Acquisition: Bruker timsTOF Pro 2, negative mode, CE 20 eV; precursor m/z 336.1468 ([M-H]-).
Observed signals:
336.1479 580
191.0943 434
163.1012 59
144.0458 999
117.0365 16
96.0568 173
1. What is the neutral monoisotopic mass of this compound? 337.1539
2. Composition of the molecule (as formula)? C18H19N5O2
3. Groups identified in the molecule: amide, benzene ring
4. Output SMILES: CCc1nc2n(n1)CCCC2NC(=O)c1cnc(-c2ccccc2)o1
5. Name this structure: N-{2-ethyl-5H,6H,7H,8H-[1,2,4]triazolo[1,5-a]pyridin-8-yl}-2-phenyl-1,3-oxazole-5-carboxamide
